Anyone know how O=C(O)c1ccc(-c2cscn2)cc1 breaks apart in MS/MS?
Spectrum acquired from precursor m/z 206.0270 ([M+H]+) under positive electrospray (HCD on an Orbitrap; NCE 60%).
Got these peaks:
| 89.0383 | 3 |
| 91.0539 | 100 |
| 133.0104 | 2 |
| 134.0182 | 8 |
| 135.0261 | 13 |
| 160.0214 | 6 |
| 162.0370 | 3 |
